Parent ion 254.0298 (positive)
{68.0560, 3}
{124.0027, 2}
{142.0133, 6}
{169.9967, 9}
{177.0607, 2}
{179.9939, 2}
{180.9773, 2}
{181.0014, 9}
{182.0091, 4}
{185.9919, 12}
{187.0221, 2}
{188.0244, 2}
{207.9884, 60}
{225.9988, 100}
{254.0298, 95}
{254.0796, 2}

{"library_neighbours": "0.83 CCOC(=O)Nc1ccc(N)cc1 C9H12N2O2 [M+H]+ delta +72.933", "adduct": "[M+H]+", "candidate_formulas": "C6H12ClN5S2 (+1.0 ppm), C11H11NO2S2 (-2.4 ppm), C7H8FNO8 (-3.4 ppm); 13 CHNOPSFCl formulas within 5 ppm", "formula": "C11H11NO2S2", "smiles": "C(=O)(OCC)c1c(-c2cccs2)csc1N", "instrument": "Orbitrap ID-X", "collision_energy": "NCE 20%"}
